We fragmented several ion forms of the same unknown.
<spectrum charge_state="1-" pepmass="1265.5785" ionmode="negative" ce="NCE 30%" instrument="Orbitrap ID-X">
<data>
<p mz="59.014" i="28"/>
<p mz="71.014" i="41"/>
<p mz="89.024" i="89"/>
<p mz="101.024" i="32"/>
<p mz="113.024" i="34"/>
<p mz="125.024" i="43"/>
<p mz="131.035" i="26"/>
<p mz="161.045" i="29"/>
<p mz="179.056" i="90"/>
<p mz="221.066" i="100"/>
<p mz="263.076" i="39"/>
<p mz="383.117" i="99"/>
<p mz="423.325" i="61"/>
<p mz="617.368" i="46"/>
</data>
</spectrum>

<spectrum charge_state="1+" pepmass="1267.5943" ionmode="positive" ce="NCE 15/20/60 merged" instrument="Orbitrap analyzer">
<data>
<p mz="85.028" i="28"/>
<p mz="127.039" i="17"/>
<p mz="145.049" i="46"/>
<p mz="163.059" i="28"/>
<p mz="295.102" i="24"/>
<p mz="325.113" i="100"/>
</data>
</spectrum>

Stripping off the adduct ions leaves 1266.5858 from 1265.5785 as [M-H]-; 1266.5870 from 1267.5943 as [M+H]+.
Question: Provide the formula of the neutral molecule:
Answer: C59H94O29
Question: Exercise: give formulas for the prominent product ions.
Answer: from the [M+H]+ precursor, 325.113 C12H21O10+; 295.102 C11H19O9+; 163.059 C6H11O5+; 145.049 C6H9O4+; 85.028 C4H5O2+
Question: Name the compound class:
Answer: Prenol lipids / Terpene glycosides
Question: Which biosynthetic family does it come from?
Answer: Terpenoids / Triterpenoids / Oleanane triterpenoids
Question: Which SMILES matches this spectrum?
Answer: C1(CO)OC(OC2C(O)C(COC3OC(CO)C(O)C(O)C3OC3OC(CO)C(O)C(O)C3O)OC(OC(=O)C34CCC(C)(C)CC3C3=CCC5C6(C)CCC(OC7OCC(O)C(O)C7O)C(C)(C(=O)O)C6CCC5(C)C3(C)CC4)C2O)C(O)C(O)C1O
Question: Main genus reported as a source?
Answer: Dianthus
